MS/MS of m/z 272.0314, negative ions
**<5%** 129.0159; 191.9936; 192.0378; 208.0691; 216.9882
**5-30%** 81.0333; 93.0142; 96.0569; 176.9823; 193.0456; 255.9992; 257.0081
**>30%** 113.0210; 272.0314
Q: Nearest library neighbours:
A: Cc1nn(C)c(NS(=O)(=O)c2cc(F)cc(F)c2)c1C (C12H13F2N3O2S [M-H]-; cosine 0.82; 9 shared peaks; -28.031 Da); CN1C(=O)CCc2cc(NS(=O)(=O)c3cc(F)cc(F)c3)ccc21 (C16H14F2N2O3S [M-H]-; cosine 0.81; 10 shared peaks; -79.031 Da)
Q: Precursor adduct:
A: [M-H]-
Q: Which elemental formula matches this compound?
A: C10H9F2N3O2S
Q: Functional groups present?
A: sulfonamide, benzene ring, pyrazole, aryl fluoride
Q: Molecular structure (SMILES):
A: Cn1ccc(NS(=O)(=O)c2ccc(F)c(F)c2)n1
Q: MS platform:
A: Bruker timsTOF Pro 2
Q: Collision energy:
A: stepped 20/40/60 eV
Q: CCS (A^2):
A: 154.4
